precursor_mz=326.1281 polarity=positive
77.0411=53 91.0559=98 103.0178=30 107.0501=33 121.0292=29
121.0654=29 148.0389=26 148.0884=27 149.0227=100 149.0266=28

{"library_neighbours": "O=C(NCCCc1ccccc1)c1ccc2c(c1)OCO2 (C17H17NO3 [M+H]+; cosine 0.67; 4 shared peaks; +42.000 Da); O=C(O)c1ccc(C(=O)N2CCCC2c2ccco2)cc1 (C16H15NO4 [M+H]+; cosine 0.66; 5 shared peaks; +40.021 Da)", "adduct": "[M+Na]+", "candidate_formulas": "C16H18FN3O2 (+1.9 ppm), C14H23FNO3P (-3.6 ppm), C16H21N3OS (-5.5 ppm), C11H24F2NO4P (-7.3 ppm); 28 CHNOPSFCl formulas within 10 ppm", "formula": "C16H18FN3O2", "rdbe": "9", "smiles": "CC(C)c1nnc(CCC(=O)N2CCc3ccc(F)cc32)o1", "instrument": "Bruker timsTOF Pro 2", "collision_energy": "60 eV", "ccs": "184.8"}
